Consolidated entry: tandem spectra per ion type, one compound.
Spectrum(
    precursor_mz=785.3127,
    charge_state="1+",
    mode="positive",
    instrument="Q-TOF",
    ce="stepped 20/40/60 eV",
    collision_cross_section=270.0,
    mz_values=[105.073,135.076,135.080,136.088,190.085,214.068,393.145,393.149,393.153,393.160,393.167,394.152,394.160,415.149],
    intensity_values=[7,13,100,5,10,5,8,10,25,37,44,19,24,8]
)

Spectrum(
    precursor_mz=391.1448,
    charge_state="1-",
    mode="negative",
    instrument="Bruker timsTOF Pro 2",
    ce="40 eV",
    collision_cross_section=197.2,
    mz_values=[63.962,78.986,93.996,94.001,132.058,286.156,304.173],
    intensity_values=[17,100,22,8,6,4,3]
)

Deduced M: 392.1527 from 785.3127 as [2M+H]+, 392.1521 from 391.1448 as [M-H]-.
Question: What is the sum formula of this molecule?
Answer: C18H24N4O4S
Question: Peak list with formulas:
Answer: from the [M-H]- precursor, 286.156 C16H20N3O2-, 132.058 C7H6N3-, 93.996 CH4NO2S-, 78.986 CH3O2S-, 63.962 O2S-
Question: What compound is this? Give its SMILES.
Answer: COc1ccc(C)cc1CNC(=O)C1c2cnn(C)c2CCN1S(C)(=O)=O
